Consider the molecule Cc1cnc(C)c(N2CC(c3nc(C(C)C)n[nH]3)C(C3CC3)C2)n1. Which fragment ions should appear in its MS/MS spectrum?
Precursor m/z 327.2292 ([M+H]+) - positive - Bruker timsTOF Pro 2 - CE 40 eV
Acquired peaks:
```text
107.061(239) C6H7N2+
112.088(179) C5H10N3+
136.088(540) C7H10N3+
138.104(284) C7H12N3+
150.104(430) C8H12N3+
162.103(143) C9H12N3+
174.104(247) C10H12N3+
176.119(119) C10H14N3+
188.119(99) C11H14N3+
192.151(1000) C11H18N3+
204.150(225) C12H18N3+
216.150(352) C13H18N3+
```
